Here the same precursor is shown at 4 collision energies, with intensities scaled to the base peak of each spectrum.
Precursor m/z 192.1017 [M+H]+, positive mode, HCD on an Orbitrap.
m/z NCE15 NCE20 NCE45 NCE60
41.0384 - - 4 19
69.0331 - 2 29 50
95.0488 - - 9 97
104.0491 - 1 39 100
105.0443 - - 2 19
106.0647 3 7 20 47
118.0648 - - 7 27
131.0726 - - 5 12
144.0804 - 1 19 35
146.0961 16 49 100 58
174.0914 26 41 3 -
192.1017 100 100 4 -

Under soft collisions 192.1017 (C11H14NO2+) leads; under hard collisions 104.0491 (C7H6N+) leads.
{"fragments": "174.0914 C11H12NO+, 146.0961 C10H12N+, 144.0804 C10H10N+, 131.0726 C9H9N+, 118.0648 C8H8N+, 106.0647 C7H8N+, 104.0491 C7H6N+, 69.0331 C4H5O+", "formula": "C11H13NO2", "smiles": "c1ccccc1N1CCC(C(=O)O)C1"}
